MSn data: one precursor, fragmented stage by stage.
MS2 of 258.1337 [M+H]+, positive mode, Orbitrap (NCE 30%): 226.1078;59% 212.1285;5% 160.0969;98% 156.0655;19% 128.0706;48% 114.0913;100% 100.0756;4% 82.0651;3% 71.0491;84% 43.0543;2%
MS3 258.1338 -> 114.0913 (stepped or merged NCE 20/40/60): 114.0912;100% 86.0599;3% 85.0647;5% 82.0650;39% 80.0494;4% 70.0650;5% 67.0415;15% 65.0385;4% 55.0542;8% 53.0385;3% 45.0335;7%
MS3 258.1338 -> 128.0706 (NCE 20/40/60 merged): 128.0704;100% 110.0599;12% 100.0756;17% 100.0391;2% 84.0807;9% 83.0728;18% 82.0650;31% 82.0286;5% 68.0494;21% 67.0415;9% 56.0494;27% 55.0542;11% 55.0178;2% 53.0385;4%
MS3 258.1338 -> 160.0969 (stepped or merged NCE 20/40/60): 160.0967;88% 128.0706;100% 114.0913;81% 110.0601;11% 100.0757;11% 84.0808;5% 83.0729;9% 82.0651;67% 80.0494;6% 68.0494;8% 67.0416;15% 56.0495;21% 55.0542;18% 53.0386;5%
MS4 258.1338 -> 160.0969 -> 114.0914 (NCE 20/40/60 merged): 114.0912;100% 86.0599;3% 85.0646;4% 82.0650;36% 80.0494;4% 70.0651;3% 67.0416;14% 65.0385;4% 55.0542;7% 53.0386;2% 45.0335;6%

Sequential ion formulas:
C12H20NO5+ -(C6H8O4)-> C6H12NO+
C12H20NO5+ -(C6H10O3)-> C6H10NO2+
C12H20NO5+ -(C5H6O2)-> C7H14NO3+ -(CH2O2)-> C6H12NO+
1. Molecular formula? C12H19NO5
2. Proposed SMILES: COCC1(C(=O)O)CCCN1C(=O)C1CCCO1
